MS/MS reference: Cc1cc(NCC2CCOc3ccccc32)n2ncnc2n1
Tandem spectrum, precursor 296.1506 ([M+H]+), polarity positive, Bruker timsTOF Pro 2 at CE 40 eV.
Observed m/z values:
91.055 100 C7H7+
147.081 73 C10H11O+
119.086 33 C9H11+
107.050 29 C7H7O+
132.057 20
150.078 16 C6H8N5+
129.070 7 C10H9+
117.070 6 C9H9+
119.050 4 C8H7O+
Ion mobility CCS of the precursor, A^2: 165.3
